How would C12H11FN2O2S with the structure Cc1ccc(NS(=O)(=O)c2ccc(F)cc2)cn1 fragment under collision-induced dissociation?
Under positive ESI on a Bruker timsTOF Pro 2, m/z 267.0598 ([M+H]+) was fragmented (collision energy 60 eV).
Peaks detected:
74.0154	3	C6H2+
75.0233	7	C6H3+
80.0497	100	C5H6N+
81.0574	30
93.0445	2	C5H5N2+
95.0295	11	C6H4F+
108.0686	12	C6H8N2+
200.0746	2
